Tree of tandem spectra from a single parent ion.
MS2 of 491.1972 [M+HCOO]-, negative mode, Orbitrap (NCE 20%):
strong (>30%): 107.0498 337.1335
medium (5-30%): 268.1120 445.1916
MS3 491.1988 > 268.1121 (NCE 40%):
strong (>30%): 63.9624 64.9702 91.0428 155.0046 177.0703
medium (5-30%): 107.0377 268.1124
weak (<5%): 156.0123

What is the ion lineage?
C23H31N4O6S- -(C11H13NO4)-> C12H18N3O2S-
From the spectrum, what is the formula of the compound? C22H30N4O4S
Please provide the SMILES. c1(S(=O)(=O)N2CCCN(C)CC2)cccc(NC(=O)NCCOc2ccccc2C)c1
